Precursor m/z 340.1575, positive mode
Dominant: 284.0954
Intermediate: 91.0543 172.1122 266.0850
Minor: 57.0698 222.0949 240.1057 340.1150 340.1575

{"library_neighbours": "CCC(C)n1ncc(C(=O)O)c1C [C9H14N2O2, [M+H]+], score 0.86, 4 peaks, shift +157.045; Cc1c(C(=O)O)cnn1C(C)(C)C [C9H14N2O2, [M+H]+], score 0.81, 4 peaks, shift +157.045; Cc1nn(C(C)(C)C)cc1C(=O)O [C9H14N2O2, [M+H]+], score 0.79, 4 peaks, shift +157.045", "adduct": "[M+H]+", "candidate_formulas": "C17H25NO4S (-0.6 ppm), C11H26N5O3PS (+2.4 ppm), C10H19F6N5O (+2.5 ppm), C14H26FNO5S (-4.0 ppm); 21 CHNOPSFCl formulas within 5 ppm", "formula": "C17H25NO4S", "fragments": "284.0954 C13H18NO4S+; 266.0850 C13H16NO3S+; 91.0543 C7H7+", "neutral_losses": "C4H8 (butene) to 284.0954", "diagnostic_ions": "91.0543 = benzyl/tropylium", "smiles": "CC(C)COC(=O)N1CCC(S(=O)(=O)Cc2ccccc2)CC1", "instrument": "Orbitrap ID-X", "collision_energy": "NCE 15%"}
